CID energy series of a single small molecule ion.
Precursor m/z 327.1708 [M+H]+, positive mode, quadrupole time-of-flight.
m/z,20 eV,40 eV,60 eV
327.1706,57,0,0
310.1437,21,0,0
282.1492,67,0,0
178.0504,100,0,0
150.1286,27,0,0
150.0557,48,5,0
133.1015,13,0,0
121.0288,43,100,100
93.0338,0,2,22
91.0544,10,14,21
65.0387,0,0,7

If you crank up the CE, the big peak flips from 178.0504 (C9H8NO3+) to 121.0288 (C7H5O2+).
{"fragments": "310.1437 C19H20NO3+, 282.1492 C18H20NO2+, 178.0504 C9H8NO3+, 150.1286 C10H16N+, 150.0557 C8H8NO2+, 133.1015 C10H13+, 121.0288 C7H5O2+, 93.0338 C6H5O+", "formula": "C19H22N2O3", "smiles": "CCC(CNC(=O)c1ccccc1OCC(N)=O)c1ccccc1"}
